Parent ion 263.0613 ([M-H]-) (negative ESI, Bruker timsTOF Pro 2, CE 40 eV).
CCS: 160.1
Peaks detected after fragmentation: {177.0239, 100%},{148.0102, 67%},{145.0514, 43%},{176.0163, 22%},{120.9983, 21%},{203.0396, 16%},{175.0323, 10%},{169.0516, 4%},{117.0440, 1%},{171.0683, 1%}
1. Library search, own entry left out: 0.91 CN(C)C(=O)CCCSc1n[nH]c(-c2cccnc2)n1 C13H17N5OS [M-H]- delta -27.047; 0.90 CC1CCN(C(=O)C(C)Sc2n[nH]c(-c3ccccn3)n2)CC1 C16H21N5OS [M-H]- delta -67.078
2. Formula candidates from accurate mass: C9H6F2N8 (+0.9 ppm), C11H12N4O2S (+1.8 ppm), C9H14FN2O4P (+4.0 ppm), C10H17ClN2O2S (-5.1 ppm), C8H10F2N4O4 (+5.9 ppm); 29 CHNOPSFCl formulas within 10 ppm
3. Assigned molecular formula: C11H12N4O2S
4. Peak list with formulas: 203.0396 C9H7N4S-; 177.0239 C7H5N4S-; 145.0514 C7H5N4-
5. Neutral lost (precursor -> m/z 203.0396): C2H4O2
6. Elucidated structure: COC(=O)C(C)Sc1n[nH]c(-c2cccnc2)n1
